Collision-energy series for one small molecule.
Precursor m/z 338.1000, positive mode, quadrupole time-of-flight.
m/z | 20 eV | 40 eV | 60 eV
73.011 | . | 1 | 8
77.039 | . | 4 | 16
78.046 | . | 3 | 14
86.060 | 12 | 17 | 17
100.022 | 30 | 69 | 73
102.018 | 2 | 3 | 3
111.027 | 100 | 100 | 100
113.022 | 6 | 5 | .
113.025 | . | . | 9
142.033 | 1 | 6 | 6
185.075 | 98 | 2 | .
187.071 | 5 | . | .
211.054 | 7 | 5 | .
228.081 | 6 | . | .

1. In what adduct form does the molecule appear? [M+H]+
2. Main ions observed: 185.075 C8H13N2OS+; 111.027 C6H7S+; 100.022 C4H6NS+; 86.060 C4H8NO+
3. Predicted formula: C15H19N3O2S2
4. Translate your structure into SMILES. C1(c2nc(C)cs2)COCCN1C(=O)NCc1ccc(C)s1
